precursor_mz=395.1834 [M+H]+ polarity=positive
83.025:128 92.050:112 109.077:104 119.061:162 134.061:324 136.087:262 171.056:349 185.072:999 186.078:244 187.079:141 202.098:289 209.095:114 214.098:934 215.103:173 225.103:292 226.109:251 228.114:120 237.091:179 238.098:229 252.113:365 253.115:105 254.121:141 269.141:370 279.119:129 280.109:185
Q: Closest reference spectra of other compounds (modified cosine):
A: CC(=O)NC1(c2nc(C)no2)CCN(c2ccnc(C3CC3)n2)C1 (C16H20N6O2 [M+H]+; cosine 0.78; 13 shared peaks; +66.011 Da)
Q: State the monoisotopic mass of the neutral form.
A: 394.1753
Q: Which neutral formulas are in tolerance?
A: C14H27ClF4N4O2 (+0.7 ppm), C20H22N6O3 (+2.0 ppm), C17H29ClF2N4S (-2.1 ppm), C18H27N4O4P (-2.2 ppm), C12H26N8O5S (+3.6 ppm); 106 CHNOPSFCl formulas within 10 ppm
Q: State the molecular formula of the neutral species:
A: C20H22N6O3
Q: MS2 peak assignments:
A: 92.050 C6H6N+
Q: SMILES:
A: O(C)c1ccc(-c2nccc(N3CCC(NC(C)=O)(c4nc(C)no4)C3)n2)cc1
Q: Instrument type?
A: Bruker timsTOF Pro 2
Q: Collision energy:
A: 60 eV
Q: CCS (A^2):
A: 201.0
